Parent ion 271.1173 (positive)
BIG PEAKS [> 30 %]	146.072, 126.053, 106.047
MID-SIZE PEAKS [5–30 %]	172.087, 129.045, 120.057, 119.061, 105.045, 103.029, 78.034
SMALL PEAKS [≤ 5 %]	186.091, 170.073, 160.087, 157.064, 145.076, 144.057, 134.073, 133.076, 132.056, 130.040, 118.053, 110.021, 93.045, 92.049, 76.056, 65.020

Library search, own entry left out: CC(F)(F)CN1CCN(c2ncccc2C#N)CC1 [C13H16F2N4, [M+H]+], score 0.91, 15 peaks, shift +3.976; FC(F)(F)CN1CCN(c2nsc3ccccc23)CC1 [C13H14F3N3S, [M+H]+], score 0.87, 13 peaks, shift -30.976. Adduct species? [M+H]+. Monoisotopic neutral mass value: 270.1092. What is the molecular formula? C12H13F3N4. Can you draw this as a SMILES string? N#Cc1cccnc1N1CCN(CC(F)(F)F)CC1. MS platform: Bruker timsTOF Pro 2. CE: 40 eV. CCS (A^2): 156.7.
